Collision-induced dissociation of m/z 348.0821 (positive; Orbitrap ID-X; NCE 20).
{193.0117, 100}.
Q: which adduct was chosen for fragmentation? [M+H]+
What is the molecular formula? C16H14FN3O3S
What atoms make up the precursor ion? C16H15FN3O3S+
Fragmentation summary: 193.0117 C10H6FOS+
Which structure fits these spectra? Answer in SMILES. Cc1c(C(=O)N2CCOCC2c2ncon2)sc2cccc(F)c12
